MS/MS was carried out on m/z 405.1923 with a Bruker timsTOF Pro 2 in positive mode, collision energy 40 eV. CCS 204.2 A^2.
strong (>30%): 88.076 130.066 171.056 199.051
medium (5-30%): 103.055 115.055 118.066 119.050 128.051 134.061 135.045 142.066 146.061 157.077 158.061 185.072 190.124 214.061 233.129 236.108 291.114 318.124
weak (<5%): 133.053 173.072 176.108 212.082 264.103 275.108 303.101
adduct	[M+H]+
candidate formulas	C23H24N4O3 (+0.5 ppm), C20H31ClF2N2S (-3.5 ppm), C13H25FN10O2S (-4.1 ppm); 119 CHNOPSFCl formulas within 10 ppm
formula	C23H24N4O3
fragments	199.051 C11H7N2O2+, 171.056 C10H7N2O+, 157.077 C10H9N2+, 130.066 C9H8N+, 88.076 C4H10NO+
rdbe	14
smiles	COc1ccc(-c2nc(C#N)c(NCC(c3ccccc3)N3CCOCC3)o2)cc1
